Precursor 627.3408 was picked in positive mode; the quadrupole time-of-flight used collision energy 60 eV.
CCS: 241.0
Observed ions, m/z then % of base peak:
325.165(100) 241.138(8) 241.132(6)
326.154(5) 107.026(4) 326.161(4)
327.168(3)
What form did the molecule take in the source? [2M+Na]+
Molecular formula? C16H22N4O2
Give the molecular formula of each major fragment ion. 241.132 C13H18N2NaO+
Molecular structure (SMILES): Cc1cc(C)c(CCNC(=O)NCc2noc(C)n2)c(C)c1
Compound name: 3-[(5-methyl-1,2,4-oxadiazol-3-yl)methyl]-1-[2-(2,4,6-trimethylphenyl)ethyl]urea
